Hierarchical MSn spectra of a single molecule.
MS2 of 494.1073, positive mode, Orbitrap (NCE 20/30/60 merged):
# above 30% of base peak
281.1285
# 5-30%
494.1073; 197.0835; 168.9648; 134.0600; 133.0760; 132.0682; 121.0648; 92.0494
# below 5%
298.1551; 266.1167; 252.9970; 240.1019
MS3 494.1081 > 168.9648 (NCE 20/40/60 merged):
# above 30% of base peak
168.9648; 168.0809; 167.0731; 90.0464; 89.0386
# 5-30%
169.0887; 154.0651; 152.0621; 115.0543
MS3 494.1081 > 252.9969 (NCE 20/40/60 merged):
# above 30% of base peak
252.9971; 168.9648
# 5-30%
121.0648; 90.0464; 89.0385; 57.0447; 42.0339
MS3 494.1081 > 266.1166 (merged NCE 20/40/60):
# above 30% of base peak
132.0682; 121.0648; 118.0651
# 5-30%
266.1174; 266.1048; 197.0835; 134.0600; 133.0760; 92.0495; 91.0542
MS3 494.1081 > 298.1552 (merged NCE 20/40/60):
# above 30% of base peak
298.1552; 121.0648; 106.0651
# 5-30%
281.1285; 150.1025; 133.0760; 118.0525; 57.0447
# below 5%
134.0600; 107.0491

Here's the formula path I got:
C25H25BrN3O3+ -(C18H19N3O3)-> C7H6Br+
C25H25BrN3O3+ -(C15H15NO2)-> C10H10BrN2O+
C25H25BrN3O3+ -(C8H9BrN2O)-> C17H16NO2+
C25H25BrN3O3+ -(C8H5BrO)-> C17H20N3O2+
Adduct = [M+H]+
Formula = C25H24BrN3O3
Smiles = COc1ccc(CC(=O)Nc2ccc(C(C)=NNC(=O)Cc3ccc(Br)cc3)cc2)cc1
Name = N-(4-{N-[(4-bromophenyl)acetyl]ethanehydrazonoyl}phenyl)-2-(4-methoxyphenyl)acetamide
